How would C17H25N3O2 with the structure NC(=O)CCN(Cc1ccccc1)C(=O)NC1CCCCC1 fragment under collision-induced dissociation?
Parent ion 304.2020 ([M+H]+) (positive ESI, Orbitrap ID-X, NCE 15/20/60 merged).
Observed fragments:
DOMINANT, > 30 %: m/z 91.054 [C7H7+],179.118 [C10H15N2O+]
INTERMEDIATE, 5–30 %: m/z 120.081 [C8H10N+],287.176 [C17H23N2O2+]
MINOR, ≤ 5 %: m/z 60.044 [C2H6NO+],162.092 [C10H12NO+],304.203 [C17H26N3O2+]
